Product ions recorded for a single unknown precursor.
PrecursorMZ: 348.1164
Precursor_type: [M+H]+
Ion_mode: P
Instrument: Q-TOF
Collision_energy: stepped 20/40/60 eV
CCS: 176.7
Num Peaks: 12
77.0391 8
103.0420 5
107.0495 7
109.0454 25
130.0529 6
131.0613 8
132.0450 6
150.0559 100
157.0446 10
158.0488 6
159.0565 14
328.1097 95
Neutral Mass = 347.1081
Precursor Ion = C17H16F2N3O3+
Fragments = 328.1097 C17H15FN3O3+; 107.0495 C7H7O+; 77.0391 C6H5+
Neutral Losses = FH (hydrogen fluoride) to 328.1097
Diagnostic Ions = 77.0391 = phenyl
Formula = C17H15F2N3O3
Rdbe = 11
Groups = benzene ring
Smiles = FC(F)Oc1ccccc1Cc1noc(-c2noc3c2CCCC3)n1
